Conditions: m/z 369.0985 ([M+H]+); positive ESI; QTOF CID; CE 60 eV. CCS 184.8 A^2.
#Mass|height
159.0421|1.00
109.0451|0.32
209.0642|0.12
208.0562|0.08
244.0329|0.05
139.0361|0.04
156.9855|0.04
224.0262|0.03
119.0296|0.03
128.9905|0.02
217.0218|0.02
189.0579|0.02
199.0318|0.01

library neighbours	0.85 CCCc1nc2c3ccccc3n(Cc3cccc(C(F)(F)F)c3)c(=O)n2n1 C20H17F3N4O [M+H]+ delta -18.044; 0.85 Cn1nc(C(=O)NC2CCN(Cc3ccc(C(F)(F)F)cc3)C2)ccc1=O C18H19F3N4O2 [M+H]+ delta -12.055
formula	C18H16ClF3N2O
precursor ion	C18H17ClF3N2O+
smiles	O=C(NC1CC1)c1ccc(NCc2ccccc2C(F)(F)F)cc1Cl
name	2-chloro-N-cyclopropyl-4-({[2-(trifluoromethyl)phenyl]methyl}amino)benzamide
